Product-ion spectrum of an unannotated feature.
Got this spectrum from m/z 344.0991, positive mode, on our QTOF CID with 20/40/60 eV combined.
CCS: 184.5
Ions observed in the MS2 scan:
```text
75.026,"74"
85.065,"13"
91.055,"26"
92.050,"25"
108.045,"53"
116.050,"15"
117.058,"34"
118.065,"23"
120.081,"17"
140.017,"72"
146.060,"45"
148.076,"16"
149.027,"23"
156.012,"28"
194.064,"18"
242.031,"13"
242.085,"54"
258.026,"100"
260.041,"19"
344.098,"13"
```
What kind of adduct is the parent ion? [M+H]+. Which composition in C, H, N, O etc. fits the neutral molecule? C15H21NO4S2. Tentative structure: CSC(C)C(=O)Nc1ccc(S(=O)(=O)CC2CCCO2)cc1.
